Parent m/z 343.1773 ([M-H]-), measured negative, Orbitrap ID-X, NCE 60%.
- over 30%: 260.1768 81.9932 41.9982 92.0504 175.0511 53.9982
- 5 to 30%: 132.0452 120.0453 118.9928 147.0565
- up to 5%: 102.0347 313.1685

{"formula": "C18H24N4O3", "smiles": "CN1CCC(CCNC(=O)c2ccc3c(c2)NC(=O)CNC3=O)CC1"}
